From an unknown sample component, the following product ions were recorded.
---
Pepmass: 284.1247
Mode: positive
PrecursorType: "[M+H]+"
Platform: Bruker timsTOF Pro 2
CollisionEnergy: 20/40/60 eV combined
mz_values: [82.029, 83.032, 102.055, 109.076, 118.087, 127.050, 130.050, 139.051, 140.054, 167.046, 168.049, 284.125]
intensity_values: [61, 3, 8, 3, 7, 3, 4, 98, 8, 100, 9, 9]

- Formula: C12H17N3O5
- What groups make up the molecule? ester; amide; pyrimidine
- Proposed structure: CCOC(=O)CN(C)C(=O)Cn1ccc(=O)n(C)c1=O
- Which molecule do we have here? ethyl 2-[N-methyl-2-(3-methyl-2,4-dioxo-1,2,3,4-tetrahydropyrimidin-1-yl)acetamido]acetate
